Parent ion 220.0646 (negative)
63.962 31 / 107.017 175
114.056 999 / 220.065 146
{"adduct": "[M-H]-", "candidate_formulas": "C8H15NO4S (-1.4 ppm), C6H9F2N5O2 (-2.5 ppm), C9H16FNS2 (+4.8 ppm); 6 CHNOPSFCl formulas within 5 ppm", "formula": "C8H15NO4S", "fragments": "114.056 C5H8NO2-; 107.017 C3H7O2S-; 63.962 O2S-", "rdbe": "2", "smiles": "CCCS(=O)(=O)N1CCCC1C(=O)O", "instrument": "Orbitrap ID-X", "collision_energy": "20% (normalized)"}
